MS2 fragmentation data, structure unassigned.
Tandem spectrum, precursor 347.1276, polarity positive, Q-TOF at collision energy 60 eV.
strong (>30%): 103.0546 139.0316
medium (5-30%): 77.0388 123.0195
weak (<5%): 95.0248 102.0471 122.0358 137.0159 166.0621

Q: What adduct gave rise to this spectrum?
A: [M+H]+
Q: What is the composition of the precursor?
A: C17H20ClN4O2+
Q: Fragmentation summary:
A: 139.0316 C8H8Cl+, 123.0195 C5H3N2O2+, 103.0546 C8H7+, 102.0471 C8H6+, 77.0388 C6H5+
Q: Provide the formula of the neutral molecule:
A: C17H19ClN4O2
Q: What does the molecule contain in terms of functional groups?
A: amide; tertiary amine; benzene ring; piperazine; aryl chloride
Q: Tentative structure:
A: CC(c1ccc(Cl)cc1)N1CCN(C(=O)c2ccc(=O)[nH]n2)CC1
